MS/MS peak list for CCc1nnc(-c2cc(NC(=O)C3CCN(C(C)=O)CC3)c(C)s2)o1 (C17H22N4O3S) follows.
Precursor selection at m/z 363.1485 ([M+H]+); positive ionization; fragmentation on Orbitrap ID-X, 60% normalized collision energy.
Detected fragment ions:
55.0540=40,56.0492=93,57.0332=57,72.0441=46,84.0805=803,94.0649=41,112.0214=51,112.0755=999,126.0912=122,154.0433=62
